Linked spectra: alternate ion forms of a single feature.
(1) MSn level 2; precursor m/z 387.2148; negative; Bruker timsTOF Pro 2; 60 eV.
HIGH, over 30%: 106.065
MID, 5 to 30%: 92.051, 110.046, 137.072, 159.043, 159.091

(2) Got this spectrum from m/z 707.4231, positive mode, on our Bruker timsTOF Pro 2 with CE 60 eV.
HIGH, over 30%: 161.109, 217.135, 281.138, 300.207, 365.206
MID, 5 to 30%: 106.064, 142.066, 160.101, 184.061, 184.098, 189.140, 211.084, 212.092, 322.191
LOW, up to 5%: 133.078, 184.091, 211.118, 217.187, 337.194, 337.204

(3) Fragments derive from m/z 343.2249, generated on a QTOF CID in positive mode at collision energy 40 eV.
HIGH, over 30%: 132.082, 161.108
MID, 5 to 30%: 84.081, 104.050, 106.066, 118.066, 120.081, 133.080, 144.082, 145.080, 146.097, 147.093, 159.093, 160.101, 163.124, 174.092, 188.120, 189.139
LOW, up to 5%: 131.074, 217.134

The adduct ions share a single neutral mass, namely 342.2166 from 387.2148 as [M+HCOO]-, 342.2169 from 707.4231 as [2M+Na]+, 342.2176 from 343.2249 as [M+H]+.
State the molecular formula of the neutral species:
C18H26N6O
Q: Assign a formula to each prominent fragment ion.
from the [M+H]+ precursor, 161.108 C10H13N2+, 160.101 C10H12N2+, 132.082 C9H10N+, 120.081 C8H10N+, 106.066 C7H8N+
Tentative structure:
CC(C(=O)N1CCN(c2ccccc2)CC1)n1nnnc1C(C)(C)C
